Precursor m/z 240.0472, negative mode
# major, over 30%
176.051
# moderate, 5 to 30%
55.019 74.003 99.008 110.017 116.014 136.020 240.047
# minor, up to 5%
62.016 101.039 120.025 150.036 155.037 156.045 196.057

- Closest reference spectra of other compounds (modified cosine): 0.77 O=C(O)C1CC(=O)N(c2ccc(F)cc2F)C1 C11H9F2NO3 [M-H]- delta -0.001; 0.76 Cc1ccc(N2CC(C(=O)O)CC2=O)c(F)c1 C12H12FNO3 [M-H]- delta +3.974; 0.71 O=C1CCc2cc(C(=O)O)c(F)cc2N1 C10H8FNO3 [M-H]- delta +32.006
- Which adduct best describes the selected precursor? [M-H]-
- Which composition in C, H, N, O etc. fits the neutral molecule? C11H9F2NO3
- Write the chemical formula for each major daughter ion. 196.057 C10H8F2NO-, 176.051 C10H7FNO-, 155.037 C10H5NO-, 136.020 C7H3FNO-, 120.025 C7H3FN-, 116.014 C7H2NO-, 99.008 C4H3O3-, 55.019 C3H3O-
- Any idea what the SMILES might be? O=C(O)C1CC(=O)N(c2c(F)cccc2F)C1
- Instrument: Orbitrap ID-X, MSn scans merged into one pseudo-MS2
- Which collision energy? merged NCE 20/30/40/60
